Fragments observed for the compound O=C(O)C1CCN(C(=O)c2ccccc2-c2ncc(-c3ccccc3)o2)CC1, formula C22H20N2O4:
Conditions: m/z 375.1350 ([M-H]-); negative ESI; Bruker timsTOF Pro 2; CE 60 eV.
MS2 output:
{102.0347, 0.27}, {115.0533, 0.04}, {116.0493, 0.08}, {119.0498, 0.17}, {126.0331, 0.04}, {143.0477, 0.04}, {143.0720, 0.04}, {144.0452, 1.00}, {146.0245, 0.07}, {168.0469, 0.07}, {170.0596, 0.50}, {171.0559, 0.08}, {185.0370, 0.07}, {188.0498, 0.04}, {190.0669, 0.06}, {196.0785, 0.13}, {206.0740, 0.04}, {220.0777, 0.09}, {225.1006, 0.09}
